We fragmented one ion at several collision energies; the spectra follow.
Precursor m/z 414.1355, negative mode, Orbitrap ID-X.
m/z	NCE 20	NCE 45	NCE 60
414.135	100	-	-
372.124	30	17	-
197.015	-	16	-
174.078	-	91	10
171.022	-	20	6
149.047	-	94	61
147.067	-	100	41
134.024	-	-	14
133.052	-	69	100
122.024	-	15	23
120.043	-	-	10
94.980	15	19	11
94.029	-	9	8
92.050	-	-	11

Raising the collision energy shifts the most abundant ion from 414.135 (C18H20N7O3S-) to 133.052 (C6H5N4-).
{"adduct": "[M-H]-", "fragments": "372.124 C16H18N7O2S-; 133.052 C6H5N4-; 92.050 C6H6N-", "formula": "C18H21N7O3S", "smiles": "CC(=O)Nc1ccc(S(=O)(=O)N2CCN(c3cnn4c(C)nnc4c3)CC2)cc1", "name": "N-{4-[(4-{3-METHYL-[1,2,4]TRIAZOLO[4,3-B]PYRIDAZIN-7-YL}PIPERAZIN-1-YL)SULFONYL]PHENYL}ACETAMIDE"}
